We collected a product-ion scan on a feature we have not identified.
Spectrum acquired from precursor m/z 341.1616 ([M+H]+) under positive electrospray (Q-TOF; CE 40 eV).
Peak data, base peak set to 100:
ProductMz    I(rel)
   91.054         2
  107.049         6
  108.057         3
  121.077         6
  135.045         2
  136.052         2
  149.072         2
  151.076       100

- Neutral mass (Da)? 340.1535
- Assign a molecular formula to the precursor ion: C18H21N4O3+
- Determine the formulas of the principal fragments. 151.076 C9H11O2+; 121.077 C7H9N2+; 107.049 C7H7O+
- Suggest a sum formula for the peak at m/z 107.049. C7H7O+
- To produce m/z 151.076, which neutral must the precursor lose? C9H10N4O
- Which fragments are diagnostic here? 107.049 = hydroxybenzyl; 91.054 = benzyl/tropylium
- Which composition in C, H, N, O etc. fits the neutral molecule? C18H20N4O3
- how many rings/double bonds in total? 11
- Which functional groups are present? methoxy; benzene ring; imidazole
- Output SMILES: COc1ccc(Cc2noc(C3CCn4ccnc4C3)n2)cc1OC
